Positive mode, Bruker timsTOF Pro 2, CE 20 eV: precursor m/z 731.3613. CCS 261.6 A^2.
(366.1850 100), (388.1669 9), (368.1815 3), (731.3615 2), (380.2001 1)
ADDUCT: [2M+H]+
FORMULA: C18H27N3O3S
